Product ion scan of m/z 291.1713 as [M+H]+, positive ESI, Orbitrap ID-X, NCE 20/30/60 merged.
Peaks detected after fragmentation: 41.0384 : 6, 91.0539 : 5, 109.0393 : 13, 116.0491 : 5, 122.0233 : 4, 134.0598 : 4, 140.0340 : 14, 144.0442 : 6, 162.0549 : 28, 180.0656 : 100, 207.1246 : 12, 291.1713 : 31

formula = C16H22N2O3
name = 1-cyclopropyl-3-(2,3,6-trimethylmorpholine-4-carbonyl)-1,2-dihydropyridin-2-one
smiles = CC1CN(C(=O)c2cccn(C3CC3)c2=O)C(C)C(C)O1
